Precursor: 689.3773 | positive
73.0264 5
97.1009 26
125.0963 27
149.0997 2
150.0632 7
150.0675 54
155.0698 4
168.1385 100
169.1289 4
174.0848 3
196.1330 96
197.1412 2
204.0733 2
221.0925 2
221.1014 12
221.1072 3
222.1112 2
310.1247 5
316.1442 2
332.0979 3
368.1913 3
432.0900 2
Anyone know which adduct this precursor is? [2M+H]+
What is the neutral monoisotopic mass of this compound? 344.1848
What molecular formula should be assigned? C18H24N4O3
Compound: 2-(2-cyclohexylacetamido)-N-(2-oxo-2,3-dihydro-1H-1,3-benzodiazol-5-yl)propanamide
Which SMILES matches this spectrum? CC(NC(=O)CC1CCCCC1)C(=O)Nc1ccc2[nH]c(=O)[nH]c2c1
Instrument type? Bruker timsTOF Pro 2
Energy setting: 60 eV
Collision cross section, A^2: 263.5
